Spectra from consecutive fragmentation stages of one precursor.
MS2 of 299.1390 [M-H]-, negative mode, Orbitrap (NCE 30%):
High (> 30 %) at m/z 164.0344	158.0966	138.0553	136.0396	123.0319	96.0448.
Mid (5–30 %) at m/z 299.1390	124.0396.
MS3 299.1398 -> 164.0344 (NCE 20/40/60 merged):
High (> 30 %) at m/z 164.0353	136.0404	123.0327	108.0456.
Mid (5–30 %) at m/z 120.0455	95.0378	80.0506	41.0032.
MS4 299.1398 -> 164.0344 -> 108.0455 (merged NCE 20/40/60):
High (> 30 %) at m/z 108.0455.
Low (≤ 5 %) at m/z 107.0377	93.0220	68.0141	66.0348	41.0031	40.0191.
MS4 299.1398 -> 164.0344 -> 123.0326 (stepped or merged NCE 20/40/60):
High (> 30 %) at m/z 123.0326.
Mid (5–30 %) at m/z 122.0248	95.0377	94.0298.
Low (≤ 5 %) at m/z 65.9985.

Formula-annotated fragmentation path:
C17H19N2O3- -(C9H13N)-> C8H6NO3- -(C2O2)-> C6H6NO-
C17H19N2O3- -(C9H13N)-> C8H6NO3- -(C2HO)-> C6H5NO2-
- Which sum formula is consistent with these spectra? C17H20N2O3
- Top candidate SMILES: Cc1[nH]ccc(=O)c1OCC(=O)Nc1ccc(C(C)C)cc1
